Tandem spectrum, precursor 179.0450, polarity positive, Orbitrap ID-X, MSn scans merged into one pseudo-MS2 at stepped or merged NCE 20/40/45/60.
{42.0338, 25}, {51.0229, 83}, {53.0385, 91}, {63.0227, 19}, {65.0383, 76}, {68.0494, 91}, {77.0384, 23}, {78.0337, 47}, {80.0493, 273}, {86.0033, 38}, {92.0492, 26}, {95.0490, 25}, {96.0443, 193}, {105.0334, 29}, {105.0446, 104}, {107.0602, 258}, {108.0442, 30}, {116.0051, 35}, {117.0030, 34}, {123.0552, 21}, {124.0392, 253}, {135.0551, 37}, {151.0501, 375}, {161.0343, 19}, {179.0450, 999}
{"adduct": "[M+H]+", "neutral_mass": "178.0378", "formula": "C8H6N2O3", "diagnostic_ions": "105.0334 = benzoyl; 77.0384 = phenyl", "smiles": "O=C(O)c1ccc2[nH][nH]c(=O)c2c1"}
